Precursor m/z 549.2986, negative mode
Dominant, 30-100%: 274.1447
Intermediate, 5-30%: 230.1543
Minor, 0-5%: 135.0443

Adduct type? [2M-H]-. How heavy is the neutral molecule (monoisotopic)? 275.1521. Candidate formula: C16H21NO3. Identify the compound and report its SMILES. C1CCCCC1CNC(=O)Cc1cccc(C(=O)O)c1. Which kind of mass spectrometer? Bruker timsTOF Pro 2. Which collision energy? 40 eV. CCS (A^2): 233.1.
